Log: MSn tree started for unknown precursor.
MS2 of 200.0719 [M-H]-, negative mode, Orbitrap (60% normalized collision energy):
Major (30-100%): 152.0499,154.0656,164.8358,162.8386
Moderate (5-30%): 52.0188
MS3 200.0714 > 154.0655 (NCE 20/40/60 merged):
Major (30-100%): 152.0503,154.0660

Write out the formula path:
C12H10NO2- -(CH2O2)-> C11H8N-
1. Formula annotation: C12H11NO2
2. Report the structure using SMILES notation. N#CC1(C(=O)O)CCc2ccccc2C1
3. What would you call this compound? 2-cyano-1,2,3,4-tetrahydronaphthalene-2-carboxylic acid
